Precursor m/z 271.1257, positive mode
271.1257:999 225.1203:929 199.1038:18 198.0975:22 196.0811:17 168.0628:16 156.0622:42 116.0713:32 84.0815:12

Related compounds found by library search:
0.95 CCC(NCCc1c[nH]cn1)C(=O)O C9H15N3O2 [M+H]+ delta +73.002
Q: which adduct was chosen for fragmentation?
[M+H]+
Which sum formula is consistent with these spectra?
C13H16F2N2O2
Main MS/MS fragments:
225.1203 C12H15F2N2+, 156.0622 C8H8F2N+, 116.0713 C5H10NO2+
Enter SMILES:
CC(C(=O)O)N1CCN(c2cc(F)ccc2F)CC1
MS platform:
Bruker timsTOF Pro 2
Collision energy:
20 eV
Collision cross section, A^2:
160.1
